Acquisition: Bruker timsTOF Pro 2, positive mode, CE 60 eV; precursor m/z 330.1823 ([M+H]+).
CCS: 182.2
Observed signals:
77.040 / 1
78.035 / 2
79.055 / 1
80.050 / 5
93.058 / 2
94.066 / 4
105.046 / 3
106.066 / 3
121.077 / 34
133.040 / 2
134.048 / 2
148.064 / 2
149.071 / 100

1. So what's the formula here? C18H23N3O3
2. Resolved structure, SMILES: CCc1ccc(C2COCCN2C(=O)Nc2ccc(C)nc2C)o1
